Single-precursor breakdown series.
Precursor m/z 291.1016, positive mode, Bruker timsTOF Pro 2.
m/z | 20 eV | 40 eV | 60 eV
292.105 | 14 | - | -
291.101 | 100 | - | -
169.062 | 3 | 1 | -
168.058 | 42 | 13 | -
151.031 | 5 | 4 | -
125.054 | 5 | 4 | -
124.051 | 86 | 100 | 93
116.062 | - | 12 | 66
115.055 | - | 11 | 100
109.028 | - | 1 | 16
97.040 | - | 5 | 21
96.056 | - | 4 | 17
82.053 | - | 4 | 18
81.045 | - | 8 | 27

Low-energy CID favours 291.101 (C14H16ClN4O+), whereas high-energy CID favours 115.055 (C9H7+).
Question: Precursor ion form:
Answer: [M+H]+
Question: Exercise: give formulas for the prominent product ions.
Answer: 168.058 C9H11ClN+; 124.051 C5H6N3O+; 116.062 C9H8+; 115.055 C9H7+; 97.040 C4H5N2O+; 96.056 C4H6N3+; 82.053 C4H6N2+; 81.045 C4H5N2+
Question: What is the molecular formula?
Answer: C14H15ClN4O
Question: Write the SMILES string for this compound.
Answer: c1c(NC(=O)NC2(c3cccc(Cl)c3)CC2)cnn1C
